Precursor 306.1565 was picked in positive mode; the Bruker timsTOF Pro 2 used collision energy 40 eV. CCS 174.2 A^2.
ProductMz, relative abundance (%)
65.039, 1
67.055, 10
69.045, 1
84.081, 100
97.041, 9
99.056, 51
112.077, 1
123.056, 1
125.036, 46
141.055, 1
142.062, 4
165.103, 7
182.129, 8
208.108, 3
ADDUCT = [M+H]+
FORMULA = C14H19N5O3
SMILES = Cn1cc(OC2CCCC2NC(=O)c2c[nH]c(=O)n2C)cn1
